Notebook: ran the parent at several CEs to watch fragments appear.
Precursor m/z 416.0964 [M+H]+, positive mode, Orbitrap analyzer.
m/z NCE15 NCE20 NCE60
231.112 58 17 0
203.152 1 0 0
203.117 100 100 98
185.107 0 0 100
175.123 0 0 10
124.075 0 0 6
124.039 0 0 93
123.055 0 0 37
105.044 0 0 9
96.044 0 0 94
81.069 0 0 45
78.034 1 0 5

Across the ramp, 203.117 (C12H15N2O+) is the base peak at the low end and 185.107 (C12H13N2+) at the high end.
fragments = 231.112 C13H15N2O2+, 203.117 C12H15N2O+, 185.107 C12H13N2+, 123.055 C6H7N2O+, 81.069 C6H9+
formula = C20H22BrN3O2
smiles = Cc1ccc(NC(=O)C2(NC(=O)c3ccccn3)CCCCC2)cc1Br
name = N-{1-[(3-bromo-4-methylanilino)carbonyl]cyclohexyl}-2-pyridinecarboxamide
